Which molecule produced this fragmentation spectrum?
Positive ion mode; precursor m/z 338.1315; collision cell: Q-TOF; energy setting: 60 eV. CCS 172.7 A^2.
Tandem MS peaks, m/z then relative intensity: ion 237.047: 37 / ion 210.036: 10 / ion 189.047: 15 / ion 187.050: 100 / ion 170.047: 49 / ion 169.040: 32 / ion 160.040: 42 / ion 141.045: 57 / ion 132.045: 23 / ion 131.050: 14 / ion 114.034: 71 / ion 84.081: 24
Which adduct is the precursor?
[M+H]+
Give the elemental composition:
C16H17F2N3O3
Candidate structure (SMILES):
O=C(c1c[nH]nc1-c1cccc(OC(F)F)c1)N1CCC(O)CC1
